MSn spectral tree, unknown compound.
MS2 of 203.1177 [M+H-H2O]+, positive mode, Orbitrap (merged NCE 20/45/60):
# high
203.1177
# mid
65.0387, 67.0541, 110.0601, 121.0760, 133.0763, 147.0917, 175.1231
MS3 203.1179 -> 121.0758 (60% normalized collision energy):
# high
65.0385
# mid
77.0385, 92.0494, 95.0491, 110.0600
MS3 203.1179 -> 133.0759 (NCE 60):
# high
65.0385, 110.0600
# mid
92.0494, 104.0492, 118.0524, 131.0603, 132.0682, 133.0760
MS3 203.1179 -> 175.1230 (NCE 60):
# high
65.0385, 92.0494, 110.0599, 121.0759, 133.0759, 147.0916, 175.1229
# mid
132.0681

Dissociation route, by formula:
C12H15N2O+ -(C5H6O)-> C7H9N2+
C12H15N2O+ -(C4H6O)-> C8H9N2+
C12H15N2O+ -(CO)-> C11H15N2+
formula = C12H16N2O2
smiles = C1C(C(=O)O)CCCN1c1ccc(C)cn1
name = 1-(5-METHYLPYRIDIN-2-YL)PIPERIDINE-3-CARBOXYLIC ACID
